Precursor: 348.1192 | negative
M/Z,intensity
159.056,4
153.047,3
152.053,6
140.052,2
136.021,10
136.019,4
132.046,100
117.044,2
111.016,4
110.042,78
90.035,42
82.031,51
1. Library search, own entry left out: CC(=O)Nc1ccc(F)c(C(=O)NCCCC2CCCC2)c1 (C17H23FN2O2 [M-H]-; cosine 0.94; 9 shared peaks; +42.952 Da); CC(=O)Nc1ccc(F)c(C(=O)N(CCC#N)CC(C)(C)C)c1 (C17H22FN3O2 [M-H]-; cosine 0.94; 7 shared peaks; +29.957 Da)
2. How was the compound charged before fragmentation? [M-H]-
3. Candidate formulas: C17H20FN3O2S (+1.3 ppm), C14H24ClF4NS (+3.1 ppm), C11H22F3N3O4S (-5.3 ppm); 76 CHNOPSFCl formulas within 10 ppm
4. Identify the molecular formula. C17H20FN3O2S
5. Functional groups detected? amide, benzene ring, thiazole, aryl fluoride
6. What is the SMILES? C(=O)(NCCc1nc(CC)c(C)s1)c1cc(NC(C)=O)ccc1F
7. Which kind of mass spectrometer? Bruker timsTOF Pro 2
8. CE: 60 eV
9. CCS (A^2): 180.5
